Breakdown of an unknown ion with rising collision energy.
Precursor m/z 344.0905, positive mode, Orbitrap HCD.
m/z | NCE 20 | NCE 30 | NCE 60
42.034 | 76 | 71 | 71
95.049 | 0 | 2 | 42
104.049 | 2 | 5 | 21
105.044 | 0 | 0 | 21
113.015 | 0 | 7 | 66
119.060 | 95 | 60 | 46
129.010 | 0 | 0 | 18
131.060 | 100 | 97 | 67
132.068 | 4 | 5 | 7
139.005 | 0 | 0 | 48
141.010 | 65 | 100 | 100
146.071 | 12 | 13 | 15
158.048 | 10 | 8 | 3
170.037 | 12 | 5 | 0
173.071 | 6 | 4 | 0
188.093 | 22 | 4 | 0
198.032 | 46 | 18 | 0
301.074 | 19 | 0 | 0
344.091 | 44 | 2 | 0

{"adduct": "[M+H]+", "fragments": "198.032 C9H9ClNO2+, 188.093 C9H10N5+, 170.037 C8H9ClNO+, 141.010 C7H6ClO+, 129.010 C6H6ClO+, 113.015 C6H6Cl+, 104.049 C7H6N+, 95.049 C6H7O+", "formula": "C16H14ClN5O2", "smiles": "O=C(COc1ccc(Cl)cc1)NCc1nnnn1-c1ccccc1"}
